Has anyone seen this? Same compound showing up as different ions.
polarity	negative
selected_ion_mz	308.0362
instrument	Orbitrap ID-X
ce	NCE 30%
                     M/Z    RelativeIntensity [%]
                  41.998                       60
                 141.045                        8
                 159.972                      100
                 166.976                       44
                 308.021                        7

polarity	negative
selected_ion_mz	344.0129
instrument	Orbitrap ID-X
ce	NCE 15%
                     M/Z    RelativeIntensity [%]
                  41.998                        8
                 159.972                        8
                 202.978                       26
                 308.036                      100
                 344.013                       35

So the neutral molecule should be 309.0435 from 308.0362 as [M-H]-; 309.0435 from 344.0129 as [M+Cl]-.
FORMULA	C14H13Cl2N3O
FRAGMENTS	from the [M-H]- precursor, 41.998 CNO-
SMILES	O=C(NCCc1ccncc1)Nc1ccc(Cl)c(Cl)c1
